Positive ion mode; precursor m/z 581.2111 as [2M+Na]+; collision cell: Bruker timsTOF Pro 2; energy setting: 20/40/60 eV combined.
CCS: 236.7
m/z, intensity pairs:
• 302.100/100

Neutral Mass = 279.1107
Formula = C14H17NO5
Fragments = 302.100 C14H17NNaO5+
